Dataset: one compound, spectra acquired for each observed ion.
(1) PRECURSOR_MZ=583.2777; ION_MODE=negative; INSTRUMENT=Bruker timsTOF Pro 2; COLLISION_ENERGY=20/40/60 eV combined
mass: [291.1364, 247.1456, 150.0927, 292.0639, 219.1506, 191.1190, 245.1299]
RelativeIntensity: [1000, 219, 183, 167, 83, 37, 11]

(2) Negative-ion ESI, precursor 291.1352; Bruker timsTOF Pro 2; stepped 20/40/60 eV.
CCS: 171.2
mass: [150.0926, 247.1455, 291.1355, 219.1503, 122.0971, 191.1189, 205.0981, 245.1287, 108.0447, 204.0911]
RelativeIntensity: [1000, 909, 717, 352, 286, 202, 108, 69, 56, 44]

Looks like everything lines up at 292.1425 from 583.2777 as [2M-H]-, 292.1425 from 291.1352 as [M-H]- neutral.
So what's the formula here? C15H20N2O4. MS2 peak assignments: from the [2M-H]- precursor, 291.1364 C15H19N2O4-, 247.1456 C14H19N2O2-, 219.1506 C13H19N2O-, 191.1190 C11H15N2O-, 150.0927 C9H12NO-. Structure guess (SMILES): c1(O)cc(C(=O)N2CCCC2C(=O)O)cc(CC(C)C)n1. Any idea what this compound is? (2S)-1-[2-hydroxy-6-(2-methylpropyl)pyridine-4-carbonyl]pyrrolidine-2-carboxylic acid.
